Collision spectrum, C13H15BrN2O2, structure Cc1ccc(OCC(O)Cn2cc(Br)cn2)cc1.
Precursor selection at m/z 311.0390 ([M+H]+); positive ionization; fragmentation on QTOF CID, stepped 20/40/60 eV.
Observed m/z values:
77.0389:71
80.0370:65
91.0546:294
119.0859:129
146.9554:253
147.0811:146
158.9560:226
202.9821:1000
311.0384:175
Ion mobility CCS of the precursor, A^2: 163.8
